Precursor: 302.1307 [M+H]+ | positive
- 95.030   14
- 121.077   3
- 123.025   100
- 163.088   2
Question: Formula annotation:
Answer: C16H16FN3O2
Question: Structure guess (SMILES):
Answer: Cc1nnc(C23CCC2CCN3C(=O)c2ccccc2F)o1
Question: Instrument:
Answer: Bruker timsTOF Pro 2
Question: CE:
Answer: 40 eV
Question: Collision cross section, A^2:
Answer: 165.5
